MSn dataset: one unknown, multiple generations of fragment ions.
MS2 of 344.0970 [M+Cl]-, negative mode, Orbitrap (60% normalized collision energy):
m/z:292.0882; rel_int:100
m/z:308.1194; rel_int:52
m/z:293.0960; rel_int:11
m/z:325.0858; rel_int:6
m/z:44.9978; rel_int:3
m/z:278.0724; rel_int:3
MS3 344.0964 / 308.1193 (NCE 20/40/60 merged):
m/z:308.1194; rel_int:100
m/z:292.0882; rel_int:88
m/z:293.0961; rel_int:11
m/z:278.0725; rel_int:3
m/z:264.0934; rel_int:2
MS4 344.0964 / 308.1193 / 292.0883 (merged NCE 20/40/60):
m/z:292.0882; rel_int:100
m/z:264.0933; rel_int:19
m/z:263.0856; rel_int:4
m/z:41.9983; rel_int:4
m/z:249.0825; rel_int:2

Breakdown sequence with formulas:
C18H16ClFN3O-, minus ClH gives C18H15FN3O-, minus CH4 gives C17H11FN3O-
Suggest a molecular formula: C18H16FN3O
Compound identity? Pyridone 6
Connectivity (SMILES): c12[nH]c(C(C)(C)C)nc1c1cc[nH]c(=O)c1c1cc(F)ccc12
